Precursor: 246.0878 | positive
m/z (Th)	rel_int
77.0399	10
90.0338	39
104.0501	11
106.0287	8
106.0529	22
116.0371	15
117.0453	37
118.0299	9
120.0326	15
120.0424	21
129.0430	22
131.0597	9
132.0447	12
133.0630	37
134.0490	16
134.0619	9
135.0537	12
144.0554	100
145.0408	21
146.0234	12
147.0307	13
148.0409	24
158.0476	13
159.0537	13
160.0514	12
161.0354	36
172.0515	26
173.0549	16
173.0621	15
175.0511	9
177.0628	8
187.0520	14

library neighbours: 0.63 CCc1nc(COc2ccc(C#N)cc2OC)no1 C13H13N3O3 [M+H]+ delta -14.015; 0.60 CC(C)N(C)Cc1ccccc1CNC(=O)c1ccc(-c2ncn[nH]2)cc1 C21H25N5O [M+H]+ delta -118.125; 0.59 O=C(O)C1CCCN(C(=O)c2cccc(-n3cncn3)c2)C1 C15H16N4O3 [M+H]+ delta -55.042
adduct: [M+H]+
candidate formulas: C12H11N3O3 (+2.0 ppm), C10H16NO4P (-4.8 ppm), C7H12ClN7O (+5.5 ppm); 18 CHNOPSFCl formulas within 10 ppm
formula: C12H11N3O3
fragments: 187.0520 C10H7N2O2+, 172.0515 C9H6N3O+, 158.0476 C9H6N2O+, 148.0409 C8H6NO2+, 90.0338 C6H4N+
smiles: COc1cc(C#N)ccc1OCc1noc(C)n1
instrument: Bruker timsTOF Pro 2
collision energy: 40 eV
ccs: 155.5
